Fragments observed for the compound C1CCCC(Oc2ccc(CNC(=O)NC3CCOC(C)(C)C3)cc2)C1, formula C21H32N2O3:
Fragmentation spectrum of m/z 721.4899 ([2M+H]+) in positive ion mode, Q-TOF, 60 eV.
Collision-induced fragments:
74.061 202
95.086 158
107.050 999
113.097 79
130.123 271
167.082 114
189.128 560
249.160 61
361.248 26
